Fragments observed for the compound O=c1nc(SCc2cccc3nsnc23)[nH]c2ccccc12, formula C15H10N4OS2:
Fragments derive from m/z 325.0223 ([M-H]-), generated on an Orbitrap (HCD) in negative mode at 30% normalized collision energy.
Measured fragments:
HIGH (> 30 %):
176.0035 291.0325
MID (5–30 %):
57.9750
LOW (≤ 5 %):
41.9979 116.0369 145.0394 180.9885 259.0608 325.0203
